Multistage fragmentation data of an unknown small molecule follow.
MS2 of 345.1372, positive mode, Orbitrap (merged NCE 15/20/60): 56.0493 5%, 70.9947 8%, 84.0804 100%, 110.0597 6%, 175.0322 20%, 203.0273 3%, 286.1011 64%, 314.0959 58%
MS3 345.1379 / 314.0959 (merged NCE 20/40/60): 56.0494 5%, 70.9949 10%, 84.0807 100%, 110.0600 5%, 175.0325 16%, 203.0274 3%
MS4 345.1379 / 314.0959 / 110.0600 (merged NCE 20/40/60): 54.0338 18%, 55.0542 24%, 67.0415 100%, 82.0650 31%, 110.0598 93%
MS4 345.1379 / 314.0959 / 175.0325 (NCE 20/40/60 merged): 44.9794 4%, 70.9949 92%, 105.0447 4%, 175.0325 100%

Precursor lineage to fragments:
C17H21N4O2S+, minus CH5N gives C16H16N3O2S+, minus C10H8N2OS gives C6H8NO+
C17H21N4O2S+, minus CH5N gives C16H16N3O2S+, minus C7H9NO2 gives C9H7N2S+
ADDUCT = [M+H]+
FORMULA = C17H20N4O2S
SMILES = CNC(=O)C1CCCCN1C(=O)Cc1csc(-c2cccnc2)n1
